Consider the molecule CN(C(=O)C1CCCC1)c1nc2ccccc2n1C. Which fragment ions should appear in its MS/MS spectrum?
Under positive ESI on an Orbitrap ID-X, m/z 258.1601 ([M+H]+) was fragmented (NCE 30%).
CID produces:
above 30% of base peak: 162.102 [C9H12N3+]; 110.096 [C7H12N+]; 69.070 [C5H9+]
5-30%: 42.034 [C2H4N+]
below 5%: 258.160 [C15H20N3O+]; 97.065 [C6H9O+]
